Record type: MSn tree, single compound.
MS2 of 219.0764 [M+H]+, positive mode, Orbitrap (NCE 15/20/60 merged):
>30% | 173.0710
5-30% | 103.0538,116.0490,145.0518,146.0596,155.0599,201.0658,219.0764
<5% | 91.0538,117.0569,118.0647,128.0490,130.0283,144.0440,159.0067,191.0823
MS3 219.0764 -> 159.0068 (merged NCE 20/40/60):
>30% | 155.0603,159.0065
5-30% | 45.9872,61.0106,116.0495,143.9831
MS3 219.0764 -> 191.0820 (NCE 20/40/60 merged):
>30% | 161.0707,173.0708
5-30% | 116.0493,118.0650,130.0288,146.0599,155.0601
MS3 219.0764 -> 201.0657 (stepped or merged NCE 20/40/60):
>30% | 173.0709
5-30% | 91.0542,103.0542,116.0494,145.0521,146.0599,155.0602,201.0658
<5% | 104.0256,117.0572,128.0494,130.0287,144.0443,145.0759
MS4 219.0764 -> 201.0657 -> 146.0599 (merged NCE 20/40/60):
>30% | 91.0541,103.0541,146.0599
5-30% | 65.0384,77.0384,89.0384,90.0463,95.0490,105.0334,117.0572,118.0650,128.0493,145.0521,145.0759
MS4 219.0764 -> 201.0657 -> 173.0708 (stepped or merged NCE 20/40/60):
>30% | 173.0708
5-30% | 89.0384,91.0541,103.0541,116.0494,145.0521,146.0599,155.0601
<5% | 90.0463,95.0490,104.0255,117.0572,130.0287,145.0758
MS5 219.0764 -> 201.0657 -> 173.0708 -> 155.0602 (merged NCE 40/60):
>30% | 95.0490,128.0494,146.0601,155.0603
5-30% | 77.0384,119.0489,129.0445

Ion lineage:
C11H11N2O3+ -(C2H8N2)-> C9H3O3+
C11H11N2O3+ -(CO)-> C10H11N2O2+
C11H11N2O3+ -(H2O)-> C11H9N2O2+ -(C2HNO)-> C9H8NO+
C11H11N2O3+ -(H2O)-> C11H9N2O2+ -(CO)-> C10H9N2O+ -(H2O)-> C10H7N2+
Q: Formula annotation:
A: C11H10N2O3
Q: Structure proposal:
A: Cc1nn(CC(=O)O)c(=O)c2ccccc12
